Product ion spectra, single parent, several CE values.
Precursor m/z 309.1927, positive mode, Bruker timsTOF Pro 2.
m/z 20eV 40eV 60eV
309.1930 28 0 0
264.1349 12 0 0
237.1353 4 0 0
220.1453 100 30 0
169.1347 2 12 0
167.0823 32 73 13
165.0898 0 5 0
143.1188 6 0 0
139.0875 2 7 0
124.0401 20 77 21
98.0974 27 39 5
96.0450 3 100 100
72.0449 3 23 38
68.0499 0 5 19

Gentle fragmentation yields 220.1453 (C12H18N3O+) as the main ion, while stronger fragmentation makes 96.0450 (C5H6NO+) the main ion.
Give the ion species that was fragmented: [M+H]+. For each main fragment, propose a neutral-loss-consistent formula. 264.1349 C13H18N3O3+; 220.1453 C12H18N3O+; 169.1347 C9H17N2O+; 167.0823 C8H11N2O2+; 124.0401 C6H6NO2+; 98.0974 C6H12N+; 96.0450 C5H6NO+; 72.0449 C3H6NO+. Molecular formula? C15H24N4O3. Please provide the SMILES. Cc1nc(C)c(C(=O)N2CCN(C(=O)N(C)C)CC2(C)C)o1.
